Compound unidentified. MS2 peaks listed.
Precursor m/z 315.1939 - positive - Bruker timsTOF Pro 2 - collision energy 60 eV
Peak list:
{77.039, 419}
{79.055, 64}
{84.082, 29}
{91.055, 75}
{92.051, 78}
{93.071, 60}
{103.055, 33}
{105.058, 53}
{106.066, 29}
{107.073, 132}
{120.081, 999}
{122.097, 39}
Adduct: [M+H]+
Fragments: 120.081 C8H10N+; 107.073 C7H9N+; 77.039 C6H5+
Diagnostic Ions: 84.082 = tetrahydropyridinium (piperidine type)
Formula: C16H22N6O
Groups: amide; tertiary amine; pyridine; piperidine
Smiles: C1CCN(Cc2ccc(C)nc2C)CC1n1cnc(C(N)=O)n1
